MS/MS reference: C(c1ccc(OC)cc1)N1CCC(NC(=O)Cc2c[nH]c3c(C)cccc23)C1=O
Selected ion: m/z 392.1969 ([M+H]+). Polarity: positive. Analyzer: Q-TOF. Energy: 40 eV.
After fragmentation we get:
85.077 [5] C4H9N2+; 121.065 [100] C8H9O+; 144.081 [68] C10H10N+; 172.076 [5] C11H10NO+; 264.139 [3]
CCS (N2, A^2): 199.4
